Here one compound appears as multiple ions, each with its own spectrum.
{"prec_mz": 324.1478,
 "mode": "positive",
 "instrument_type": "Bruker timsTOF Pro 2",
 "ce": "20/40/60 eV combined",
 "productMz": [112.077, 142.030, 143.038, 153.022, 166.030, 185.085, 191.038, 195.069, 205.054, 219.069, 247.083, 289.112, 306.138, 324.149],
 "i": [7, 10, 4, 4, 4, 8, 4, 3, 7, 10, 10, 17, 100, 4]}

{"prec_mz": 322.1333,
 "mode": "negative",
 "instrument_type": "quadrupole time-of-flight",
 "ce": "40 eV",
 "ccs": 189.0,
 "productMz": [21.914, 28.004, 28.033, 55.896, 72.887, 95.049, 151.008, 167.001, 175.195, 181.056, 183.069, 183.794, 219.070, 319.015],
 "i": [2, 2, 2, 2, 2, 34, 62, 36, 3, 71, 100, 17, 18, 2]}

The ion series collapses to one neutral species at 323.1405 from 324.1478 as [M+H]+; 323.1406 from 322.1333 as [M-H]-.
Deduce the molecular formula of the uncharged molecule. C16H22ClN3O2
Fragment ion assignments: from the [M+H]+ precursor, 306.138 C16H21ClN3O+, 289.112 C16H18ClN2O+, 219.069 C12H12ClN2+, 185.085 C9H14ClN2+, 142.030 C9H4NO+
Candidate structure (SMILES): CCCNc1ccc(Cl)cc1NC(=O)C1CCCCC(=O)N1
